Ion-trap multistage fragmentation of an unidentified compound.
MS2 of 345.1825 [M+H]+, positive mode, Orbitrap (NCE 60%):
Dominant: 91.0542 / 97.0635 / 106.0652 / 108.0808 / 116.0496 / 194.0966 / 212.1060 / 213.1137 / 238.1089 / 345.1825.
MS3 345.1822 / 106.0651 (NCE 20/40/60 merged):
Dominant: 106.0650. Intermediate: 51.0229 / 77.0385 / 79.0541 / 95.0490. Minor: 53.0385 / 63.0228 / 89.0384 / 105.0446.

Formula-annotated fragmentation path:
C20H21N6+, minus C13H13N5 gives C7H8N+
formula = C20H20N6
smiles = Cc1ccc(Nc2nc(Nc3ccccc3C)c3cnn(C)c3n2)cc1
